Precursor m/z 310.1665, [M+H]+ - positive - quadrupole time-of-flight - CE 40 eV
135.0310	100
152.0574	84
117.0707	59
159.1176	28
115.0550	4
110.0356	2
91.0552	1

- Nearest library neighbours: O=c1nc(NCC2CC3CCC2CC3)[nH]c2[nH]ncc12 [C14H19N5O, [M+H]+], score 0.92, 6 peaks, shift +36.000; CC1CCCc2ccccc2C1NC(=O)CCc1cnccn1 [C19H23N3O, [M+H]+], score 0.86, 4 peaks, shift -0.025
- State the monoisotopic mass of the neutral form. 309.1590
- Candidate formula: C17H19N5O
- Which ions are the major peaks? 152.0574 C5H6N5O+; 135.0310 C5H3N4O+; 117.0707 C9H9+
- SMILES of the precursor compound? CC(C)c1ccc2c(c1)C(Nc1nc(=O)c3cn[nH]c3[nH]1)CC2
